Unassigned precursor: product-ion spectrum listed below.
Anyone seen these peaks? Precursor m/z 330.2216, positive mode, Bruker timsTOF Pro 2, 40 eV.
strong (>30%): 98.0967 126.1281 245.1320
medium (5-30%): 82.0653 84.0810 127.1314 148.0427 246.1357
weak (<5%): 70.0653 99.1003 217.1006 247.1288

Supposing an [M+H]+ ion, M works out to 330.2216 - 1.0073 = 329.2143 Da.
Elemental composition C16H31N3O2S (+1.9 ppm, RDBE 3), picked from 16 formulas within 10 ppm.
Fragment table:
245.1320 C11H21N2O2S+, loss of piperidine (C5H11N)
126.1281 C8H16N+, loss of C8H16N2O2S
98.0967 C6H12N+, loss of C10H20N2O2S
84.0810 C5H10N+, loss of C11H22N2O2S; tetrahydropyridinium (piperidine type)
82.0653 C5H8N+, loss of C11H24N2O2S
Fragment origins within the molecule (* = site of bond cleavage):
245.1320 *CCCN1CCC(S(=O)(=O)N2CCCC2)C1
126.1281 *CCCN1CCCCC1
98.0967 *CN1CCCCC1
84.0810 *N1CCCCC1
The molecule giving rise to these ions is O=S(=O)(C1CCN(CCCN2CCCCC2)C1)N1CCCC1 (C16H31N3O2S).
